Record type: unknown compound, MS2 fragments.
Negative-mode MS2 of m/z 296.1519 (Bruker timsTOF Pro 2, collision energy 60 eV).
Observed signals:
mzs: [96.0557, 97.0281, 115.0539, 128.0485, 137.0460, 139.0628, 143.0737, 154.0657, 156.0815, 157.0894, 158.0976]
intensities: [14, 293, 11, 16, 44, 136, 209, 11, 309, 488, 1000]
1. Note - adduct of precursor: [M-H]-
2. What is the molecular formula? C16H19N5O
3. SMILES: Cc1ccc2[nH]c(CN3CCn4c(n[nH]c4=O)C3)cc2c1C
